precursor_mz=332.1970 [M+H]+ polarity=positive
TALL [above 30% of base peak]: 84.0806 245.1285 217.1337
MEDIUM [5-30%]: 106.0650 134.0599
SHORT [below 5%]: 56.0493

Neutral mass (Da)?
331.1896
Elemental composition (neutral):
C18H25N3O3
Annotated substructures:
amide, pyridine, piperidine, morpholine
Connectivity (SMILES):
CC(C(=O)N1CCCCC1C(=O)N1CCOCC1)c1cccnc1
Instrument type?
Orbitrap ID-X
CE:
stepped or merged NCE 15/20/30/60
